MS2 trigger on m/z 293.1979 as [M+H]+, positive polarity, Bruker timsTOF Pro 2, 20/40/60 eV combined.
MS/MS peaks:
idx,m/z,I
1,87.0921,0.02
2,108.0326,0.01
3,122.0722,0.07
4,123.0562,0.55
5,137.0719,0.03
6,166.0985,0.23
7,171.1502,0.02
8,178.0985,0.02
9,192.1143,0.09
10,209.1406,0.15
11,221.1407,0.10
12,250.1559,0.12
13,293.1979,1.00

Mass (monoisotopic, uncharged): 292.1899. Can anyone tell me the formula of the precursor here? C15H25N4O2+. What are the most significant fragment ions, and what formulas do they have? 209.1406 C10H17N4O+; 166.0985 C8H12N3O+; 123.0562 C6H7N2O+. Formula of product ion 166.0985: C8H12N3O+. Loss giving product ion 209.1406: C5H8O. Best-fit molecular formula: C15H24N4O2. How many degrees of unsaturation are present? 6. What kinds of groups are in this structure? amide, tertiary amine, piperazine, pyrazole. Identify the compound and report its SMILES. CCc1cc(C(=O)N2CCN(C3CCOCC3)CC2)[nH]n1.
